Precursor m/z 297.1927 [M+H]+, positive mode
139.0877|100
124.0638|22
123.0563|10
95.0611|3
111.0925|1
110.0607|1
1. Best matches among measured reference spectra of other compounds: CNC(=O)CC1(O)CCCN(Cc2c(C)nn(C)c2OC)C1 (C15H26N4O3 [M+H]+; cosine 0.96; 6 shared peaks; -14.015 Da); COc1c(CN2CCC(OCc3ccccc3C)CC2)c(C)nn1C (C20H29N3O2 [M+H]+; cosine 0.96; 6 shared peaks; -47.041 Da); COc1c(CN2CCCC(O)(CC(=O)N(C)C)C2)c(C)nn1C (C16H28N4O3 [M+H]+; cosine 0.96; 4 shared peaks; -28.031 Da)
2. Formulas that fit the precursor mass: C11H25FN4O4 (-1.9 ppm), C14H24N4O3 (+2.0 ppm), C9H25ClN8O (+4.9 ppm), C11H28N4O3S (-9.4 ppm); 12 CHNOPSFCl formulas within 10 ppm
3. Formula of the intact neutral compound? C14H24N4O3
4. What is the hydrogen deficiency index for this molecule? 5
5. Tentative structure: COc1c(CN2CCCC(O)(CC(N)=O)C2)c(C)nn1C
6. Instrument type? Bruker timsTOF Pro 2
7. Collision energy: 40 eV
8. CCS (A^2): 168.1
